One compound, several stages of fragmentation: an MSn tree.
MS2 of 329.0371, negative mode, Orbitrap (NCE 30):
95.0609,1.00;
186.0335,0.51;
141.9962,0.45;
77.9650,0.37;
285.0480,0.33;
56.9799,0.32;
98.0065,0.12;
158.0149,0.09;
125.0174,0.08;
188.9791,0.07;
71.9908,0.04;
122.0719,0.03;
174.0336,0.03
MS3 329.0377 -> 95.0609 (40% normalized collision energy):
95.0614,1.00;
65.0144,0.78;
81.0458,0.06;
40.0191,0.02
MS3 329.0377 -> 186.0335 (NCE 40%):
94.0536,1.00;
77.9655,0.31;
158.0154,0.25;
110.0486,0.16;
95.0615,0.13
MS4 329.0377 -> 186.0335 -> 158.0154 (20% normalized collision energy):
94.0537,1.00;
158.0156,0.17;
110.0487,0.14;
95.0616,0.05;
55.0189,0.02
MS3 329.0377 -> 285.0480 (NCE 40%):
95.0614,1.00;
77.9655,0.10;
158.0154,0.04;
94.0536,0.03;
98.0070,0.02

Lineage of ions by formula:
C11H13N4O4S2- -(C6H6N2O4S2)-> C5H7N2-
C11H13N4O4S2- -(C5H5NO2S)-> C6H8N3O2S- -(CH2N)-> C5H6N2O2S-
C11H13N4O4S2- -(CO2)-> C10H13N4O2S2-
1. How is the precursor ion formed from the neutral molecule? [M-H]-
2. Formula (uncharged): C11H14N4O4S2
3. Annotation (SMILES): Cc1n[nH]c(C)c1S(=O)(=O)NCCc1nc(C(=O)O)cs1
